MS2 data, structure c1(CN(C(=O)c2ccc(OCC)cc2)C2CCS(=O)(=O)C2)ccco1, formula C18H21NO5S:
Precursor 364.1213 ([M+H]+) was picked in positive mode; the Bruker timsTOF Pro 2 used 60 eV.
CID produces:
INTENSE (> 30 %)	81.0336 [C5H5O+],121.0288 [C7H5O2+]
MODERATE (5–30 %)	93.0339 [C6H5O+]
FAINT (≤ 5 %)	149.0603 [C9H9O2+]
Ion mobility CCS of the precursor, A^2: 185.4
